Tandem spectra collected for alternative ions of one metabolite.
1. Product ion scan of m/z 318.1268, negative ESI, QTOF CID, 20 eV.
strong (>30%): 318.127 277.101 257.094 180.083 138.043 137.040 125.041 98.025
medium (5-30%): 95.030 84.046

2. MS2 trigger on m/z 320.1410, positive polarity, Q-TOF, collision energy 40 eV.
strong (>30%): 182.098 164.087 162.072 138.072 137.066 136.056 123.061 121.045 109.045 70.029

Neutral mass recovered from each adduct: 319.1341 from 318.1268 as [M-H]-; 319.1337 from 320.1410 as [M+H]+.
1. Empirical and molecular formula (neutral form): C16H18FN3O3
2. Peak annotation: from the [M-H]- precursor, 180.083 C10H11FNO-; 138.043 C6H6N2O2-; 137.040 C8H6FO-; 125.041 C7H6FO-; 98.025 C4H4NO2-
3. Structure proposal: Cc1noc(C)c1NC(=O)N1CCOC(c2ccccc2F)C1
